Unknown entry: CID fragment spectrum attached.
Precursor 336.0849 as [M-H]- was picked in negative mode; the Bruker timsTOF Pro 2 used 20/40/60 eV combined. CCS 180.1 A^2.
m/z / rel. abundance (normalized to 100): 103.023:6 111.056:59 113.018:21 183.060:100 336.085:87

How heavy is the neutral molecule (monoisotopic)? 337.0919. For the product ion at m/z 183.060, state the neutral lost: C7H7NOS. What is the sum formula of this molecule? C15H19N3O2S2. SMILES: CC(C)C(=O)Nc1nc(CC(=O)NCc2cc(C)cs2)cs1.
